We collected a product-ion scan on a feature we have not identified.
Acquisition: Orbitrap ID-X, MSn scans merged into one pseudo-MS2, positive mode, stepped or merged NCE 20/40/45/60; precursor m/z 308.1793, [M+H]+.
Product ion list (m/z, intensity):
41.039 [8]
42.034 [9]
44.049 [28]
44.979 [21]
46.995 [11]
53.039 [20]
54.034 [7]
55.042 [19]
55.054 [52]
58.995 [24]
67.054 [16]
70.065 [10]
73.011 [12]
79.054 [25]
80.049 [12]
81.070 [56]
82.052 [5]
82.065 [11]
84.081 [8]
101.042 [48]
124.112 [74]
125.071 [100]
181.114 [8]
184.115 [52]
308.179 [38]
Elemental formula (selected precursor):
C16H26N3OS+
Name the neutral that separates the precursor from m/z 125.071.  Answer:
C10H17NS
Neutral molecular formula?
C16H25N3OS
What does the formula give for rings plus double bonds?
6
Identify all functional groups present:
tertiary amine; thioether; piperidine; pyrimidine
Propose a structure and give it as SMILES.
CCc1cnc(OC2CCN(C3CCSCC3)CC2)nc1
